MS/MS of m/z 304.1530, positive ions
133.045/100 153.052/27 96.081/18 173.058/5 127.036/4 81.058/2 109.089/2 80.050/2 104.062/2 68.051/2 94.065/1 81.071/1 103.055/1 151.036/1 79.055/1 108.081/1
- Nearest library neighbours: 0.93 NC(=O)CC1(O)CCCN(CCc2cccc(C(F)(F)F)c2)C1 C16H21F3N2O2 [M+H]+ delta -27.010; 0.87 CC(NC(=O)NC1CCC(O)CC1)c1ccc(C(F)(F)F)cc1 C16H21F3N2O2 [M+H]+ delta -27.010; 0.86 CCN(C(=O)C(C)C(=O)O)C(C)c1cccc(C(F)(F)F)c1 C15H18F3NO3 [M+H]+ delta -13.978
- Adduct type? [M+H]+
- Predicted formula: C15H20F3NO2
- Top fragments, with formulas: 173.058 C9H8F3+; 153.052 C9H7F2+; 96.081 C6H10N+
- Which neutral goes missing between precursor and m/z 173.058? C6H13NO2
- Compute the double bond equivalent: 5
- Structure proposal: OCC1(O)CCCN(CCc2cccc(C(F)(F)F)c2)C1
- Instrument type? Bruker timsTOF Pro 2
- Which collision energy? 60 eV
